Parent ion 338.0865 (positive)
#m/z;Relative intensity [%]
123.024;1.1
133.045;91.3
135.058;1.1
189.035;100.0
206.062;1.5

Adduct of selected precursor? [M+H]+
Monoisotopic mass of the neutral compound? 337.0784
What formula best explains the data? C16H16FNO4S
Assigned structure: CC1(NC(=O)c2ccc(-c3ccc(F)cc3)o2)CCS(=O)(=O)C1
MS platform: Bruker timsTOF Pro 2
CE: 40 eV
CCS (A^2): 178.0
